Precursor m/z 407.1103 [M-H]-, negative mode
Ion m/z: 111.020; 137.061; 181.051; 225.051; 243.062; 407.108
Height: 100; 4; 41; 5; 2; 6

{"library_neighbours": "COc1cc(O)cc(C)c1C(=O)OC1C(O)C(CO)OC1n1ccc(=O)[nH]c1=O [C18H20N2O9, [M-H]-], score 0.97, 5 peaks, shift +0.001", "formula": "C18H20N2O9", "fragments": "225.051 C9H9N2O5-, 181.051 C9H9O4-, 137.061 C8H9O2-, 111.020 C4H3N2O2-", "groups": "ester; phenol; alcohol; methoxy; benzene ring; pyrimidine", "smiles": "COc1cc(O)cc(C)c1C(=O)OC1C(CO)OC(n2ccc(=O)[nH]c2=O)C1O", "name": "Kipukasin I", "reported_from": "Aspergillus versicolor", "instrument": "Orbitrap ID-X", "collision_energy": "NCE 20"}
